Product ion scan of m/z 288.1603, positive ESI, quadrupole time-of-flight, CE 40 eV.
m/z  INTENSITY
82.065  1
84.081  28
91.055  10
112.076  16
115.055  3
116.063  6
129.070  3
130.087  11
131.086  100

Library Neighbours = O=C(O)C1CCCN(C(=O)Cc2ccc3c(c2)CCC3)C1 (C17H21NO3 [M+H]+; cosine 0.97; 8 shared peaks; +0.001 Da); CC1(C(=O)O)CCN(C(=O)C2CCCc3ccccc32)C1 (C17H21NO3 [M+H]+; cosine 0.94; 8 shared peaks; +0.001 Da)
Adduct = [M+H]+
Candidate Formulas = C14H22FNO4 (-0.9 ppm), C17H21NO3 (+3.1 ppm), C12H22ClN5O (+6.0 ppm); 17 CHNOPSFCl formulas within 10 ppm
Formula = C17H21NO3
Smiles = CC1(C(=O)O)CCN(C(=O)Cc2ccc3c(c2)CCC3)C1
